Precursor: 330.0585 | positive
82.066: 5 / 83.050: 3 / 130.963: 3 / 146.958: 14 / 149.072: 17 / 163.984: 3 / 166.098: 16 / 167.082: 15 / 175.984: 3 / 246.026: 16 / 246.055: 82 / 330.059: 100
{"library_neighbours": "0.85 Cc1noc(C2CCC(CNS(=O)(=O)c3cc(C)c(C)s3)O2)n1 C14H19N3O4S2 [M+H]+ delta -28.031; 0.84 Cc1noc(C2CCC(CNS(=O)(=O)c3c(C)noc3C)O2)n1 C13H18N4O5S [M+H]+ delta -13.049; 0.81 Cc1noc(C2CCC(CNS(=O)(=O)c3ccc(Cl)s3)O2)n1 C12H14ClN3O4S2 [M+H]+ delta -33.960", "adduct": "[M+H]+", "formula": "C12H15N3O4S2", "fragments": "246.055 C8H12N3O4S+; 246.026 C9H12NO3S2+; 167.082 C8H11N2O2+; 166.098 C8H12N3O+; 149.072 C8H9N2O+; 146.958 C4H3O2S2+; 130.963 C4H3OS2+; 82.066 C5H8N+", "groups": "sulfonamide, thiophene", "smiles": "Cc1noc(C2CCC(CNS(=O)(=O)c3cccs3)O2)n1", "instrument": "Bruker timsTOF Pro 2", "collision_energy": "20 eV", "ccs": "165.2"}
